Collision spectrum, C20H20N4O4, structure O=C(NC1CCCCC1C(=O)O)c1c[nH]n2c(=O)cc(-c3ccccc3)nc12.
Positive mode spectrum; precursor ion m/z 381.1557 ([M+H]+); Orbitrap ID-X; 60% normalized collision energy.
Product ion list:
peak_mz      height
256.0719     1.00
238.0618     0.07
237.0774     0.06
182.0715     0.83
155.0604     0.04
136.0141     0.14
128.0495     0.03
126.0913     0.12
109.0647     0.05
98.0963      0.03
83.0854      0.03
81.0697      0.13
